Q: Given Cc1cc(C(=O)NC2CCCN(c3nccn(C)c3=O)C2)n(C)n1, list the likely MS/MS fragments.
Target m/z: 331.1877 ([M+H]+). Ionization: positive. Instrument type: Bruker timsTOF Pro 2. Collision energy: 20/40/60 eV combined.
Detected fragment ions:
111.0555;0.08 "C5H7N2O+"
123.0558;0.53 "C6H7N2O+"
138.0666;0.30 "C6H8N3O+"
150.0669;0.05 "C7H8N3O+"
164.0827;0.38 "C8H10N3O+"
192.1139;0.74 "C10H14N3O+"
206.1292;0.14 "C11H16N3O+"
331.1883;1.00 "C16H23N6O2+"
CCS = 179.9
